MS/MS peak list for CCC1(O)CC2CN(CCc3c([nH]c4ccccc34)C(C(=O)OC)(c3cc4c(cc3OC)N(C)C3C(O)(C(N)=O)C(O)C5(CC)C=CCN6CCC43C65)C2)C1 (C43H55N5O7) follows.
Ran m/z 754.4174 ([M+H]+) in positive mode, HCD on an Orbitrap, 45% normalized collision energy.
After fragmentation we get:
122.0960|21% [C8H12N+], 124.1116|100% [C8H14N+], 138.1274|12% [C9H16N+], 140.1066|34% [C8H14NO+], 144.0804|57%, 154.1220|12% [C9H16NO+], 188.1071|14% [C12H14NO+], 228.1015|15% [C14H14NO2+], 277.1698|14% [C19H21N2+], 295.1807|40% [C19H23N2O+], 305.1647|15% [C20H21N2O+], 323.1755|30% [C20H23N2O2+], 337.1907|37% [C21H25N2O2+], 353.1863|13% [C21H25N2O3+], 355.2017|51% [C21H27N2O3+], 412.2234|58%
